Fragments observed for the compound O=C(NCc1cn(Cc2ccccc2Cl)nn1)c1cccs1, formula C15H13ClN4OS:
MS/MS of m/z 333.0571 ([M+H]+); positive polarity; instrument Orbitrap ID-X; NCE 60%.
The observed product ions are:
177.0339: 7 / 143.0727: 11 / 142.0650: 2 / 138.0102: 8 / 125.0149: 100 / 116.0617: 4 / 115.0539: 7 / 110.9895: 48 / 89.0382: 2
